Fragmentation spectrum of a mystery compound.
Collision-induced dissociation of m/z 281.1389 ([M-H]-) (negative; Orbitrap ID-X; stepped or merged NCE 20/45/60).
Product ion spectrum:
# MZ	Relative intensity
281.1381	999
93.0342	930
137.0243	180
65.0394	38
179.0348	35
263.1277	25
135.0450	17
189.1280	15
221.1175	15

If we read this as [M-H]-, the neutral should be 281.1389 + 1.0073 = 282.1462 Da.
5 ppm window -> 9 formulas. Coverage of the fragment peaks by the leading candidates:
C10H23ClN4O3 +1.1 ppm, 7%
C13H24F2O2S -1.2 ppm, 23%
C15H22O5 -1.9 ppm, 100%
C16H23FOS +2.9 ppm, 80%
C8H19FN6O4 +3.5 ppm, 10%
m/z 137.0243 unexplained by C16H23FOS; explained by C15H22O5 as C7H5O3-.
Selected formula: C15H22O5 (error -1.9 ppm, RDBE 5).
Fragment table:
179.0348 C9H7O4-, loss of C6H14O
137.0243 C7H5O3-, loss of C8H16O2
93.0342 C6H5O-, loss of C9H16O4
65.0394 C5H5-, loss of C10H16O5
Fragment-to-structure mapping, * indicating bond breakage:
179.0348 *C(C)(O)c1ccc(C(=O)O)cc1O
137.0243 *c1ccc(C(=O)O)cc1O
93.0342 *c1ccc(*)c(O)c1
What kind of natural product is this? Terpenoids > Sesquiterpenoids
Which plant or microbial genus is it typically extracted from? Penicillium
Conclusion: 12-Hydroxysydonic acid, C15H22O5, CC(CO)CCCC(C)(O)c1ccc(C(=O)O)cc1O.
